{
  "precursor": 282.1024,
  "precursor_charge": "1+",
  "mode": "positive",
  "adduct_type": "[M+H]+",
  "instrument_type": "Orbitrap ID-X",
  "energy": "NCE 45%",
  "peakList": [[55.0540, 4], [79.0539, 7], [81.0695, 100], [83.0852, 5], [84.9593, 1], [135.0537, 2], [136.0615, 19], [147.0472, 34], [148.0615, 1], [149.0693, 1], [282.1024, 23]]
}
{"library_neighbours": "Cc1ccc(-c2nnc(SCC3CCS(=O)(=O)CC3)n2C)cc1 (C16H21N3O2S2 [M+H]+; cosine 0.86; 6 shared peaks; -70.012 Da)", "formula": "C11H15N5O2S", "rdbe": "7", "groups": "sulfone; pyrazole; pyrimidine", "smiles": "O=S1(=O)CCC(CNc2ncnc3[nH]ncc23)CC1"}
